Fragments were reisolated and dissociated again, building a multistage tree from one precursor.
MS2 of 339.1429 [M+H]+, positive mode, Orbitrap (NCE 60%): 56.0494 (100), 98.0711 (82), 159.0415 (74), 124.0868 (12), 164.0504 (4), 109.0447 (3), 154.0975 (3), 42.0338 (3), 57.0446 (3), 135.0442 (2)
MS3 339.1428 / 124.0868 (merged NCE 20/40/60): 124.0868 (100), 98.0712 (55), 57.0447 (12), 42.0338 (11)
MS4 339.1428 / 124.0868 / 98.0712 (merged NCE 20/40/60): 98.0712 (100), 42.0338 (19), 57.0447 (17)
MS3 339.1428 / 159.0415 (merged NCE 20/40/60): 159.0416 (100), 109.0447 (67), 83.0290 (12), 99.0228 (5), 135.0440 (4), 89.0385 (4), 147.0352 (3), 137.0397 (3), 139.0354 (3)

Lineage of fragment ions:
C16H18F3N4O+, minus C10H8F3NO gives C6H10N3+, minus C2H2 gives C4H8N3+
C16H18F3N4O+, minus C8H12N4O gives C8H6F3+
FORMULA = C16H17F3N4O
SMILES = Cc1nc(C)n(C2CN(C(=O)Cc3ccccc3C(F)(F)F)C2)n1
